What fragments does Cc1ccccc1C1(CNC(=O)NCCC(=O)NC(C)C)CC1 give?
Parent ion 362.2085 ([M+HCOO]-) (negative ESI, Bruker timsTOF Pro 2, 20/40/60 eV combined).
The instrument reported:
ms2:
  - [112.076, 414, "C6H10NO-"]
  - [129.103, 136, "C6H13N2O-"]
  - [203.119, 1000, "C12H15N2O-"]
  - [316.203, 681, "C18H26N3O2-"]
CCS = 191.9
